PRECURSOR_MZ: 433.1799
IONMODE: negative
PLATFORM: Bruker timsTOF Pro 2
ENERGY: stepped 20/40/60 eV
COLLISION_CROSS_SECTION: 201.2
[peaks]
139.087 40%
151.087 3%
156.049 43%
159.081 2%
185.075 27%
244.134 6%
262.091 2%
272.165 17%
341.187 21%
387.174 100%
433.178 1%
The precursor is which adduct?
[M+HCOO]-
What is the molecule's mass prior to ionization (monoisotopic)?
388.1821
Formulas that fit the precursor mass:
C21H28N2O3S (-0.9 ppm), C14H28N8OS2 (-2.7 ppm), C23H26F2O3 (-8.5 ppm), C14H22F2N8O3 (+8.8 ppm); 96 CHNOPSFCl formulas within 10 ppm
Molecular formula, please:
C21H28N2O3S
Can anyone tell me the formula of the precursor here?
C22H29N2O5S-
Fragment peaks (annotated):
387.174 C21H27N2O3S-; 341.187 C20H25N2O3-; 244.134 C15H18NO2-; 185.075 C8H13N2OS-; 156.049 C7H10NOS-; 139.087 C7H11N2O-
What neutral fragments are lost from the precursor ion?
CH2O2 (formic acid from the adduct) to 387.174
Substructure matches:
amide; methoxy; thioether; benzene ring
What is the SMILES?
C(C(=O)N1CSCC1C(=O)NCC1CC1)C1CCCc2cc(OC)ccc21
Known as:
N-(cyclopropylmethyl)-3-[2-(6-methoxy-1,2,3,4-tetrahydronaphthalen-1-yl)acetyl]-1,3-thiazolidine-4-carboxamide
